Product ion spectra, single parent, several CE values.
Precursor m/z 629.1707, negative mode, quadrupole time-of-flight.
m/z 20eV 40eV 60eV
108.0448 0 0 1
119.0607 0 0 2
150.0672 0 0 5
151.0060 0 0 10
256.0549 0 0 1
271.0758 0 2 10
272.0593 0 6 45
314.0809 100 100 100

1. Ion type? [2M-H]-
2. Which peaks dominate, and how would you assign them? 314.0809 C15H13ClN5O-, 272.0593 C14H11ClN3O-
3. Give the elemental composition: C15H14ClN5O
4. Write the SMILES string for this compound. N#Cc1cc(Cl)ccc1N1CCC(c2cc(O)nc(N)n2)C1
